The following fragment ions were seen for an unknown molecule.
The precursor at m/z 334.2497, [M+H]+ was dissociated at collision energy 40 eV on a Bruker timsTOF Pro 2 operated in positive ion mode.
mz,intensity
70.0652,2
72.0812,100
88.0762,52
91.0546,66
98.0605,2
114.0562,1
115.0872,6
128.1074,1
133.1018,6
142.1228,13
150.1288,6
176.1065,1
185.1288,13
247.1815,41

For [M+H]+ the neutral molecule weighs 334.2497 - 1.0073 = 333.2424.
Got 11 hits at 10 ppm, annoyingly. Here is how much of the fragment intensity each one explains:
C19H31N3O2 +2.4 ppm, 91%
C12H28FN9O +7.0 ppm, 68%
C24H31N -9.7 ppm, 58%
Formula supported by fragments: C19H31N3O2, +2.4 ppm, RDBE 6.
Product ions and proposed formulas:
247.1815 C15H23N2O+, loss of morpholine (C4H9NO)
185.1288 C9H17N2O2+, loss of C10H15N
142.1228 C8H16NO+, loss of C11H16N2O
133.1018 C10H13+, loss of C9H19N3O2
91.0546 C7H7+, loss of C12H25N3O2; benzyl/tropylium
88.0762 C4H10NO+, loss of C15H22N2O
72.0812 C4H10N+, loss of C15H22N2O2
Give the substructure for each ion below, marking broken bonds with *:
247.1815 *C(C)(C)CNC(=O)NC(C)CCc1ccccc1
185.1288 *C(=O)NCC(C)(C)N1CCOCC1
142.1228 *CC(C)(C)N1CCOCC1
133.1018 *C(C)CCc1ccccc1
Which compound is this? 1-[2-methyl-2-(morpholin-4-yl)propyl]-3-(4-phenylbutan-2-yl)urea, C19H31N3O2, SMILES CC(CCc1ccccc1)NC(=O)NCC(C)(C)N1CCOCC1.
